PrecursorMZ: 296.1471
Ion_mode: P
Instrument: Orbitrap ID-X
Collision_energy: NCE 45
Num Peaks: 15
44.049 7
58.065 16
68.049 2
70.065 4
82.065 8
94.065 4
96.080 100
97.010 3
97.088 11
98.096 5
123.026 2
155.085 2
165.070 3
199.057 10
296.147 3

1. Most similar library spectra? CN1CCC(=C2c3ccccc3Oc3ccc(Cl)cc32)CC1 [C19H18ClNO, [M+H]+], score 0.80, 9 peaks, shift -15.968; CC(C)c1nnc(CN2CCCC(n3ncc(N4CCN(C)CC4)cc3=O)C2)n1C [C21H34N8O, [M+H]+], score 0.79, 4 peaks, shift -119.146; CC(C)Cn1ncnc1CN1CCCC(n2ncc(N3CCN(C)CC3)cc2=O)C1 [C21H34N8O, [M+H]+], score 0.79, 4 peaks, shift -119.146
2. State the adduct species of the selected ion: [M+H]+
3. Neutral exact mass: 295.1395
4. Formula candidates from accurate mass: C19H21NS (+1.2 ppm), C11H17N7O3 (+1.8 ppm), C11H25N3O2S2 (+3.4 ppm), C9H22N5O4P (-3.8 ppm), C10H22ClN5O3 (-4.4 ppm); 10 CHNOPSFCl formulas within 5 ppm
5. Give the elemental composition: C19H21NS
6. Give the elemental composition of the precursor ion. C19H22NS+
7. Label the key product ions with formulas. 199.057 C13H11S+, 98.096 C6H12N+, 97.088 C6H11N+, 96.080 C6H10N+, 94.065 C6H8N+, 82.065 C5H8N+, 58.065 C3H8N+, 44.049 C2H6N+
8. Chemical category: Cycloheptathiophenes
9. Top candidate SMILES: s1ccc2c1CCc1ccccc1C2=C1CCN(C)CC1
10. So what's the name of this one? Pizotifen
